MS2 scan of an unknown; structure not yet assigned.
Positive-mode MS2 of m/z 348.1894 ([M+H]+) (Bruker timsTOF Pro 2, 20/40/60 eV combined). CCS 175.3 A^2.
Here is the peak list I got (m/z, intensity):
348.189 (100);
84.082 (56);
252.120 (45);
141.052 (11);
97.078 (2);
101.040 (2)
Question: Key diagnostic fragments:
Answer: 84.082 = tetrahydropyridinium (piperidine type)
Question: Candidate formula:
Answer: C19H23F2N3O
Question: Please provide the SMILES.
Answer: CCc1nccn1C1CCCN(C(=O)CCc2cccc(F)c2F)C1
